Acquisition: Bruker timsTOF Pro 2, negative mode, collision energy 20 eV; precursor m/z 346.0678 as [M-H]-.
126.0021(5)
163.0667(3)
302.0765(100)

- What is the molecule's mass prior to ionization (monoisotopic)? 347.0740
- Top-ranked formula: C16H14FN3O3S
- Note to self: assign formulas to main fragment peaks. 302.0765 C15H13FN3OS-, 126.0021 C5H4NOS-
- Losses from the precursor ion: CO2 (carbon dioxide) to 302.0765
- Groups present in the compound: carboxylic acid; amide; benzene ring; thiophene; imidazole; aryl fluoride
- Assigned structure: Cn1c(CCNC(=O)c2ccc(C(=O)O)s2)nc2c(F)cccc21
- Compound: 5-{[2-(4-fluoro-1-methyl-1H-1,3-benzodiazol-2-yl)ethyl]carbamoyl}thiophene-2-carboxylic acid
